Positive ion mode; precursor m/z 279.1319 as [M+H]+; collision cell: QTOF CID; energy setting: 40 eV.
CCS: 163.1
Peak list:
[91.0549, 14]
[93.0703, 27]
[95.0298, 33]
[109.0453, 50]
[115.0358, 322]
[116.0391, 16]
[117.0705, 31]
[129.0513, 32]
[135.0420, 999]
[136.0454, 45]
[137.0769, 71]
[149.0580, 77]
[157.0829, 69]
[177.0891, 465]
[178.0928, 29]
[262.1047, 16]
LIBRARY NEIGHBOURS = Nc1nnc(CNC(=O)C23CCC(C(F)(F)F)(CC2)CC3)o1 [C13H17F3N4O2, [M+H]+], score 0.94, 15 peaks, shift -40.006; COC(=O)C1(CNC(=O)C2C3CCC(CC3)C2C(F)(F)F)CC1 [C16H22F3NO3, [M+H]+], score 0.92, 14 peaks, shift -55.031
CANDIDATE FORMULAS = C12H17F3N2O2 (+1.5 ppm), C9H18F4N2O3 (-2.6 ppm), C10H22N4OS2 (+4.0 ppm), C7H18ClF3N6 (+4.6 ppm), C12H23ClN2OS (+9.6 ppm); 18 CHNOPSFCl formulas within 10 ppm
FORMULA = C12H17F3N2O2
PRECURSOR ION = C12H18F3N2O2+
SMILES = C(N)(=O)CC(=O)NC12CCC(C(F)(F)F)(CC1)CC2
NAME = N'-[4-(trifluoromethyl)bicyclo[2.2.2]octan-1-yl]propanediamide
